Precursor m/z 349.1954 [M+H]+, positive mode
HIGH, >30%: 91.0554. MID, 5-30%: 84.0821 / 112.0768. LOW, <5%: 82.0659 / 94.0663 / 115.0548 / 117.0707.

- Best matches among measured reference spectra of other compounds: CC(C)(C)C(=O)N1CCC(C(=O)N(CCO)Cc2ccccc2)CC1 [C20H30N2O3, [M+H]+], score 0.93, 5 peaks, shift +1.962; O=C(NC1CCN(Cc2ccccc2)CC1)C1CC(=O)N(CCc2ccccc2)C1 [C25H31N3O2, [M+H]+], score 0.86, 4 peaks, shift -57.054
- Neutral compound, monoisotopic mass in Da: 348.1871
- Which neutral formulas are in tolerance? C24H25FO (-2.4 ppm), C19H28N2O2S (+2.8 ppm), C16H26F2N2O4 (+5.9 ppm), C14H28F4N2OS (+6.5 ppm); 41 CHNOPSFCl formulas within 10 ppm
- Which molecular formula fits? C19H28N2O2S
- Deduce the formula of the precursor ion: C19H29N2O2S+
- Which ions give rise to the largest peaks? 112.0768 C6H10NO+; 91.0554 C7H7+; 84.0821 C5H10N+
- Assigned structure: CCCNC(=O)C1CCN(C(=O)C(C)SCc2ccccc2)CC1
- Instrument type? Bruker timsTOF Pro 2
- Which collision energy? 60 eV
- Collision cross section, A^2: 183.6
